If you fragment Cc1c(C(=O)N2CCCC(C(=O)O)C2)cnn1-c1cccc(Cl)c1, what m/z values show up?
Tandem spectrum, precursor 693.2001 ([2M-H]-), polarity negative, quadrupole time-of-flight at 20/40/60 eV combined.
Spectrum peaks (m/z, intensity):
# abundant
346.0963 [C17H17ClN3O3-]
# less abundant
191.0379 [C10H8ClN2-] 302.1059 [C16H17ClN3O-]
Collision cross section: 253.3
